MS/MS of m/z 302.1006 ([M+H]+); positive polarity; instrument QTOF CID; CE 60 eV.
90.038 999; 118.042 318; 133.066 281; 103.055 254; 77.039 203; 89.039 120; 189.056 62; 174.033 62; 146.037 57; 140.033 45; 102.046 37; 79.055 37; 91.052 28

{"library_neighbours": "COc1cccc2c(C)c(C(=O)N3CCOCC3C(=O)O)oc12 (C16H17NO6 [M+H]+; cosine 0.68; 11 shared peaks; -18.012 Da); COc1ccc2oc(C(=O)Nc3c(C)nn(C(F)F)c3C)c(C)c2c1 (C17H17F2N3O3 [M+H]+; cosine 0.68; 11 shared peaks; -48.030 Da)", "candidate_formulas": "C10H24NO3PS2 (-0.7 ppm), C14H14F3NO3 (+2.5 ppm), C9H15ClF3N5O (+5.3 ppm), C7H17F2N7S2 (-7.2 ppm), C9H15N7O3S (-7.9 ppm); 44 CHNOPSFCl formulas within 10 ppm", "formula": "C14H14F3NO3", "fragments": "189.056 C11H9O3+; 140.033 C4H5F3NO+; 102.046 C8H6+; 77.039 C6H5+", "diagnostic_ions": "77.039 = phenyl", "smiles": "COc1cccc2c(C)c(C(=O)N(C)CC(F)(F)F)oc12"}
